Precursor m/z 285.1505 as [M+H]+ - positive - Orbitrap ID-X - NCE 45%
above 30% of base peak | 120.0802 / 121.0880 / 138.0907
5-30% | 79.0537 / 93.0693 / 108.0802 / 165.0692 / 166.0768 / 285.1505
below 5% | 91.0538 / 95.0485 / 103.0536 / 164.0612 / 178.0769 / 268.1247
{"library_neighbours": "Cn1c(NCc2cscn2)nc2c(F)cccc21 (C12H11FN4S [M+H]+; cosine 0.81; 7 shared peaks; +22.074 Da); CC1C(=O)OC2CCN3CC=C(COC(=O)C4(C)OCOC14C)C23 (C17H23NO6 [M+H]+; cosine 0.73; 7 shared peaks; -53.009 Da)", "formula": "C16H17FN4", "fragments": "178.0769 C9H9FN3+; 166.0768 C8H9FN3+; 164.0612 C8H7FN3+; 108.0802 C7H10N+; 91.0538 C7H7+", "smiles": "Cc1ccc(CNc2nc3ccc(F)cc3n2C)nc1C", "name": "N-[(5,6-dimethylpyridin-2-yl)methyl]-6-fluoro-1-methyl-1H-1,3-benzodiazol-2-amine"}
